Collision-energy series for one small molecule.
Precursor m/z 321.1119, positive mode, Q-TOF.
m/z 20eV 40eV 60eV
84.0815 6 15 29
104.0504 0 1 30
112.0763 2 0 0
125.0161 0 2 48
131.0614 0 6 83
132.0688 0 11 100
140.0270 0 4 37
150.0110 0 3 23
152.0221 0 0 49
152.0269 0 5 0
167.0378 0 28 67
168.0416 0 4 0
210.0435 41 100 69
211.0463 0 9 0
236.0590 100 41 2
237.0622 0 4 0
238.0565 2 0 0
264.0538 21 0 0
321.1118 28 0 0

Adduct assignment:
[M+H]+
Which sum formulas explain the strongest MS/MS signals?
264.0538 C12H11ClN3O2+, 236.0590 C11H11ClN3O+, 210.0435 C9H9ClN3O+, 125.0161 C7H6Cl+, 84.0815 C5H10N+
Candidate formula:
C15H17ClN4O2
Canonical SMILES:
Cc1cc(Cl)ccc1-n1cnc(=O)n1C(C)C(=O)NC1CC1
What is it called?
2-[2-(4-chloro-2-methylphenyl)-5-oxo-2,5-dihydro-1H-1,2,4-triazol-1-yl]-N-cyclopropylpropanamide
